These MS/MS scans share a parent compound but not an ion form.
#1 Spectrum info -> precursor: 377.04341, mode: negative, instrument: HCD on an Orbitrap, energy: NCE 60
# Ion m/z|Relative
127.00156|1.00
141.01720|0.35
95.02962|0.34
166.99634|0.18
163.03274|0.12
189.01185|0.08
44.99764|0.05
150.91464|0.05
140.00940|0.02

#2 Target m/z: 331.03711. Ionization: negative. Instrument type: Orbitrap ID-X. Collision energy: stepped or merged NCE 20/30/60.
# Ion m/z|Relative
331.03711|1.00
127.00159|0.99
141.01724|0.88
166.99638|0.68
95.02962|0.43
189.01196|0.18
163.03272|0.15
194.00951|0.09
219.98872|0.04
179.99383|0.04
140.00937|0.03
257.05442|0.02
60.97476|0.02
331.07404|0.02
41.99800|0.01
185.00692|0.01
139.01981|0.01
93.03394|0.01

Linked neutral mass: 332.0452 from 377.04341 as [M+HCOO]-; 332.0444 from 331.03711 as [M-H]-
FORMULA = C16H13FN2OS2
FRAGMENTS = from the [M-H]- precursor, 189.01196 C9H5N2OS-; 163.03272 C8H7N2S-; 141.01724 C7H6FS-; 127.00159 C6H4FS-; 95.02962 C6H4F-
SMILES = Cc1nc2cc(NC(=O)CSc3ccc(F)cc3)ccc2s1
